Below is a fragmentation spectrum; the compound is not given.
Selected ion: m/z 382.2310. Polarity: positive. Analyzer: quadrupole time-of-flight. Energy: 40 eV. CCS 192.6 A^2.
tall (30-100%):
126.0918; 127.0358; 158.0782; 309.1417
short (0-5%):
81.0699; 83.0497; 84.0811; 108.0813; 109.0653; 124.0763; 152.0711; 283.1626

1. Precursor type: [M+H]+
2. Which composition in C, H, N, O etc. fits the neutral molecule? C20H29F2N3O2
3. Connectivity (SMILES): CC(C)CNC(=O)N1CCCC(CC(=O)N(C)Cc2c(F)cccc2F)C1
